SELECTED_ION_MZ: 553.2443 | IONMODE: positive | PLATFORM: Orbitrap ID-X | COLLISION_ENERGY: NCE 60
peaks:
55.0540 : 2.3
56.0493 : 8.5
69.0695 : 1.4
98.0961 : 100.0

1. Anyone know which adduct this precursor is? [M+H]+
2. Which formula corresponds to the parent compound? C32H32N4O5
3. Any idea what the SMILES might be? Cc1ccc(NC(=O)c2ccc3c(c2)OCCO3)cc1NC(=O)c1ccc2nc(OCCN3CCCC3)ccc2c1
